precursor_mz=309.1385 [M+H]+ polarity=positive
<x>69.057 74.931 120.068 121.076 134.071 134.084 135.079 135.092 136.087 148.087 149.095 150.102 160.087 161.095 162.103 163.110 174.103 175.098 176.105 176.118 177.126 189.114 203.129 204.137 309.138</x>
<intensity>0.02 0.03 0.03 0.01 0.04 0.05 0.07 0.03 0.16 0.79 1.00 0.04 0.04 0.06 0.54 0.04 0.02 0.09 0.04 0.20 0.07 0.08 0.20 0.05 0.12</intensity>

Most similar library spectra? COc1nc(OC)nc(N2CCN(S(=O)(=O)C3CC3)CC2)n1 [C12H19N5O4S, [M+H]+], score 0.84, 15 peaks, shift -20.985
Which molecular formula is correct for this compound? C14H20N4O2S
What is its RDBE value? 7
Please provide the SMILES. O=S(=O)(C1CC1)N1CCN(c2ncnc3c2CCC3)CC1
Which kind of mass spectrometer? Orbitrap ID-X
Which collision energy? NCE 60
